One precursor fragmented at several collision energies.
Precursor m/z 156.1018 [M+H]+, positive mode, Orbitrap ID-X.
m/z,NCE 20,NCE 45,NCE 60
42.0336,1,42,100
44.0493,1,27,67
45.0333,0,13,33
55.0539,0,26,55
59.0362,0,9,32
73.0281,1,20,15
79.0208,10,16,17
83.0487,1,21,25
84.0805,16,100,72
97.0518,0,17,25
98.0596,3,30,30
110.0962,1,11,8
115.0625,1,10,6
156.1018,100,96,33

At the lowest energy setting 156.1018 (C8H14NO2+) is the base peak; at the highest, 42.0336 (C2H4N+) is.
- Which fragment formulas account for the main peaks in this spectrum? 110.0962 C7H12N+, 98.0596 C5H8NO+, 97.0518 C5H7NO+, 84.0805 C5H10N+, 83.0487 C5H7O+, 55.0539 C4H7+, 45.0333 C2H5O+, 44.0493 C2H6N+
- What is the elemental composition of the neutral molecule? C8H13NO2
- Best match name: Scopine
- Suggested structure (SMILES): CN1C2CC(O)CC1C1OC12
- Has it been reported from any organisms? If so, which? Datura stramonium, Anthocercis myosotidea
